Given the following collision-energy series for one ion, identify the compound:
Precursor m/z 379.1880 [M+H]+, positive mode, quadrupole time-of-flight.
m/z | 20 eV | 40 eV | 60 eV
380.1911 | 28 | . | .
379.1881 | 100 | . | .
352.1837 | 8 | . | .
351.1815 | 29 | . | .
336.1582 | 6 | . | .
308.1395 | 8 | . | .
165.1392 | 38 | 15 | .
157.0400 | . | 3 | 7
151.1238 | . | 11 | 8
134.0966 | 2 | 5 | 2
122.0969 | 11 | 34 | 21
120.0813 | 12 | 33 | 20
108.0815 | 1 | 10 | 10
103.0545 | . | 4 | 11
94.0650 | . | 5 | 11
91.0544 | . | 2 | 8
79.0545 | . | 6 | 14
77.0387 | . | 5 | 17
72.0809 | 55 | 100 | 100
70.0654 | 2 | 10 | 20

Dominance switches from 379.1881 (C20H23N6O2+) to 72.0809 (C4H10N+) across the collision energy range.
Fragments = 77.0387 C6H5+; 72.0809 C4H10N+; 70.0654 C4H8N+
Formula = C20H22N6O2
Smiles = CN(C)CCn1nnc2c1CC(c1nc(-c3cc4ccccc4o3)no1)CC2
